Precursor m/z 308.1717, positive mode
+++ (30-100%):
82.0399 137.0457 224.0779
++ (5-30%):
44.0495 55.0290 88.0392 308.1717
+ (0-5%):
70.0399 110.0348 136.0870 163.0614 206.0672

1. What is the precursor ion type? [M+H]+
2. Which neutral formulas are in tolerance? C14H21N5O3 (-0.1 ppm), C9H22ClN9O (+2.7 ppm), C11H22FN5O4 (-3.8 ppm); 7 CHNOPSFCl formulas within 5 ppm
3. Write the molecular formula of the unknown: C14H21N5O3
4. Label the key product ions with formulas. 224.0779 C8H10N5O3+, 137.0457 C5H5N4O+, 88.0392 C3H6NO2+, 44.0495 C2H6N+
5. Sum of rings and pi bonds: 7
6. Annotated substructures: carbamate
7. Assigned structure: CC(C)CC(C)OC(=O)NC(C)c1nnc2c(=O)[nH]ccn12
8. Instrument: Orbitrap ID-X, MSn scans merged into one pseudo-MS2
9. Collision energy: merged NCE 20/30/40/60
